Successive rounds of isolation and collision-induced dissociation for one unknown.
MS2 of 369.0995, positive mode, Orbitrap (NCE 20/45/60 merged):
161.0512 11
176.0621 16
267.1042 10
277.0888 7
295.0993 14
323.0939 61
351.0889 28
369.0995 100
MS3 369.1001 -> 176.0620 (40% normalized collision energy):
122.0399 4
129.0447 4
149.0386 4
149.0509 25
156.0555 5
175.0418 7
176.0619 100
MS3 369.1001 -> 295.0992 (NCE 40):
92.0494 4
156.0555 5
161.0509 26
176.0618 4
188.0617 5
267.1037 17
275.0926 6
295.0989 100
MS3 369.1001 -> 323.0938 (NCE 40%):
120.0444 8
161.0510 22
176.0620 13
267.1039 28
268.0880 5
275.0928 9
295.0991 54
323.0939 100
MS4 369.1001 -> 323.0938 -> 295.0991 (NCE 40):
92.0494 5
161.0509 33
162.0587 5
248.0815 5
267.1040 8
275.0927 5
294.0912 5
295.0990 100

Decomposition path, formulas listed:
C18H14FN4O4+ -(C2H2O3)-> C16H12FN4O+
C18H14FN4O4+ -(CH2O2)-> C17H12FN4O2+ -(CO)-> C16H12FN4O+
adduct: [M+H]+
formula: C18H13FN4O4
smiles: O=C(O)c1ccc(Nc2nc(Nc3cccc(C(=O)O)c3)ncc2F)cc1
